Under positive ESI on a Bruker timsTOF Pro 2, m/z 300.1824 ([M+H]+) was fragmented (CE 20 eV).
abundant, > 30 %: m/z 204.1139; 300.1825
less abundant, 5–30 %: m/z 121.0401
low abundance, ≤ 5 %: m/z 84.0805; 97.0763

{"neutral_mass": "299.1746", "precursor_ion": "C16H22N5O+", "fragments": "204.1139 C11H14N3O+, 121.0401 C6H5N2O+", "diagnostic_ions": "84.0805 = tetrahydropyridinium (piperidine type)", "formula": "C16H21N5O", "rdbe": "9", "groups": "amide, piperidine, imidazole, pyrimidine", "name": "5-[3-(2-ethyl-1H-imidazol-1-yl)piperidine-1-carbonyl]-4-methylpyrimidine", "smiles": "CCc1nccn1C1CCCN(C(=O)c2cncnc2C)C1"}
